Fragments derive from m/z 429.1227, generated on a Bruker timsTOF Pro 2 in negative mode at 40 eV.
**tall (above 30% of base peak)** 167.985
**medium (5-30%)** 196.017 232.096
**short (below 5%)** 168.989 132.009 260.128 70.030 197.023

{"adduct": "[M-H]-", "formula": "C22H23ClN2O5", "smiles": "CCOc1cc2c(cc1CNC(=O)CCn1c(=O)oc3cc(Cl)ccc31)OC(C)C2"}
